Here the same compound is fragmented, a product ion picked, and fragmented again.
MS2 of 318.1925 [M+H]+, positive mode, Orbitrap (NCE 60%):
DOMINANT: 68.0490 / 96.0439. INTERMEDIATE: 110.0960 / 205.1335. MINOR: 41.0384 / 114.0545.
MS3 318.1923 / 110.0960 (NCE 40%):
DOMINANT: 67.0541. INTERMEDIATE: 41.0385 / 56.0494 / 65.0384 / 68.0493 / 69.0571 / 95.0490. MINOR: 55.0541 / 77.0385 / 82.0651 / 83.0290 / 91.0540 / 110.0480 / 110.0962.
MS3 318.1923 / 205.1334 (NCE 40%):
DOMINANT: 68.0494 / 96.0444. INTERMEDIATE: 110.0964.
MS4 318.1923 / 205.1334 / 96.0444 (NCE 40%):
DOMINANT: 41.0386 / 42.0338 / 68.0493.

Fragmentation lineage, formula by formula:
C16H24N5O2+, minus C9H12N4O2 gives C7H12N+
C16H24N5O2+, minus C4H7N3O gives C12H17N2O+, minus C7H11N gives C5H6NO+
- What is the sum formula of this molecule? C16H23N5O2
- Canonical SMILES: c1c(COC)nnn1C1CC2CCC(C1)N2Cc1coc(C)n1
